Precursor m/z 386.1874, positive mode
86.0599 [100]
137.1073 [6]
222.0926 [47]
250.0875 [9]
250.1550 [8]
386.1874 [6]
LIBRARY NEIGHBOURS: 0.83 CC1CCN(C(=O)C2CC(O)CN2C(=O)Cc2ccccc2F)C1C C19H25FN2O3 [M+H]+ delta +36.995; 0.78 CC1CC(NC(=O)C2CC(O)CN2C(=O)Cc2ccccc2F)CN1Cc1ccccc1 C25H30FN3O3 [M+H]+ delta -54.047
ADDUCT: [M+H]+
NEUTRAL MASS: 385.1802
FORMULA: C21H24FN3O3
SMILES: O=C(Cc1ccccc1F)N1CC(O)CC1C(=O)NCc1ccncc1CC
INSTRUMENT: Orbitrap ID-X
COLLISION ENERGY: NCE 30%
